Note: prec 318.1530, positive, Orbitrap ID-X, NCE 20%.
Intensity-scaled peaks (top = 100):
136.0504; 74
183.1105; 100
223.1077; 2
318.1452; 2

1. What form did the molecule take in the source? [M+H]+
2. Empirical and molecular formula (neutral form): C13H18F3N5O
3. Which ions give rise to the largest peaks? 183.1105 C7H14F3N2+; 136.0504 C6H6N3O+
4. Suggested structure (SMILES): Cc1nccc(NC(=O)N2CCCN(CC(F)(F)F)CC2)n1
